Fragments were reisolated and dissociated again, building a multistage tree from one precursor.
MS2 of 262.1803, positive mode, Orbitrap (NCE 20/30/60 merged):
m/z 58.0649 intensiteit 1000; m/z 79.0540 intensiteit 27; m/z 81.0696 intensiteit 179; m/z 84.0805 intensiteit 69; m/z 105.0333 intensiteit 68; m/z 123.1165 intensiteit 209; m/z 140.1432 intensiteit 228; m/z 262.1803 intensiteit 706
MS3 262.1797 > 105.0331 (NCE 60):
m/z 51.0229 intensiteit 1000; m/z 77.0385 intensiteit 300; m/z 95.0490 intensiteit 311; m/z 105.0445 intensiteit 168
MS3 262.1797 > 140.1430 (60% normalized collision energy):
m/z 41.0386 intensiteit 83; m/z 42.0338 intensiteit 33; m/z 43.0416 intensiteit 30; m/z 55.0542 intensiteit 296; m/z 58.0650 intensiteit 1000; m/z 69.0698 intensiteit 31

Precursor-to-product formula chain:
C16H24NO2+ -(C9H19NO)-> C7H5O+
C16H24NO2+ -(C7H6O2)-> C9H18N+
Q: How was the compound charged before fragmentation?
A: [M+H]+
Q: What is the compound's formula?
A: C16H23NO2
Q: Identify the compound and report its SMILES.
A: CC1(C)CC(OC(=O)c2ccccc2)CC(C)(C)N1
